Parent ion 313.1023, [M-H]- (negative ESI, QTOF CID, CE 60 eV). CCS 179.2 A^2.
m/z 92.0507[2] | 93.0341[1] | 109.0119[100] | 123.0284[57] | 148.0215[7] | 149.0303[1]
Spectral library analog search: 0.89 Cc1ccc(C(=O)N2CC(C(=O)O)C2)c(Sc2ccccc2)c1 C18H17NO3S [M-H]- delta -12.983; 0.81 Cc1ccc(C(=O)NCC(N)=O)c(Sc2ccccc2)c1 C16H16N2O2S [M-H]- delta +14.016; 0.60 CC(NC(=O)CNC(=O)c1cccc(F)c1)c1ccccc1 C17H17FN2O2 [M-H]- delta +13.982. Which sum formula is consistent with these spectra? C17H18N2O2S. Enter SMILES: NC(=O)C(C)NC(=O)c1ccc(C)cc1Sc1ccccc1.
